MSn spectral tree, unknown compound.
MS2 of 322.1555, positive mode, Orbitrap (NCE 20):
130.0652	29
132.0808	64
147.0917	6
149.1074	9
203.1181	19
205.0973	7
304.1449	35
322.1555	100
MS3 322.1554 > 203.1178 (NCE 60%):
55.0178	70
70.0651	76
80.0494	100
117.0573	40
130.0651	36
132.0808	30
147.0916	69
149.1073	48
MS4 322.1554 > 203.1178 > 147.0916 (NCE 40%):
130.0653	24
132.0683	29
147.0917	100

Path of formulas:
C19H20N3O2+ -(C7H5NO)-> C12H15N2O+ -(C3H4O)-> C9H11N2+
- What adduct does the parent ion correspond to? [M+H]+
- Write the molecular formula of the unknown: C19H19N3O2
- What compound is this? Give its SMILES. O=C(C1CC(c2ccccc2)=NO1)N1CCCC1c1cccnc1
